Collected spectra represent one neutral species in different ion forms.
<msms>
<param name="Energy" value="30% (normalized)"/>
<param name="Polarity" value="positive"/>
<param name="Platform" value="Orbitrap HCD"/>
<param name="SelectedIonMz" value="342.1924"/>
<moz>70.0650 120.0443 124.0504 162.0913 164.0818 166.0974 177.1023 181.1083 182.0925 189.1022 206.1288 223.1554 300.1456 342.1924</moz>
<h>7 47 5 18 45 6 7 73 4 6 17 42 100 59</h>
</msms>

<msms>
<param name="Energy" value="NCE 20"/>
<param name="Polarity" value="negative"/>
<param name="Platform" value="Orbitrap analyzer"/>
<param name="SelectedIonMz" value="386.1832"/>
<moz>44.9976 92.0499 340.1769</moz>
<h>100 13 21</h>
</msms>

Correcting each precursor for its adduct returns 341.1851 from 342.1924 as [M+H]+; 341.1850 from 386.1832 as [M+HCOO]-.
FORMULA	C18H23N5O2
FRAGMENTS	from the [M+HCOO]- precursor, 340.1769 C18H22N5O2-, 92.0499 C6H6N-
SMILES	CCCOc1nccnc1N1CCC(NC(=O)Cc2cccnc2)C1
NAME	N-[1-(3-PROPOXYPYRAZIN-2-YL)PYRROLIDIN-3-YL]-2-(PYRIDIN-3-YL)ACETAMIDE
